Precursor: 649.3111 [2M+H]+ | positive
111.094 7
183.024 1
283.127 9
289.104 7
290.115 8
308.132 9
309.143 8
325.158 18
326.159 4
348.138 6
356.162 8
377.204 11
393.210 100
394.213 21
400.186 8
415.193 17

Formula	C16H24N2O3S
Fragments	325.158 C16H25N2O3S+; 308.132 C16H22NO3S+
Smiles	CC1CN(S(=O)(=O)c2ccc(C(C)(C)C)cc2)CC1C(N)=O
Instrument	Bruker timsTOF Pro 2
Collision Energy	40 eV
Ccs	259.6
